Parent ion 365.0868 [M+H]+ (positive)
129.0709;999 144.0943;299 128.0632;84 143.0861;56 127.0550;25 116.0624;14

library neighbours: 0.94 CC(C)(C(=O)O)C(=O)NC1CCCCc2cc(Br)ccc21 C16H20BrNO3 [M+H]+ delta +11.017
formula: C17H21BrN2O2
smiles: CC1(C)Cc2c(Br)cccc2C1NC(=O)C1CCC(=O)NC1
name: N-(4-bromo-2,2-dimethyl-2,3-dihydro-1H-inden-1-yl)-6-oxopiperidine-3-carboxamide
instrument: Bruker timsTOF Pro 2
collision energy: 60 eV
ccs: 186.5
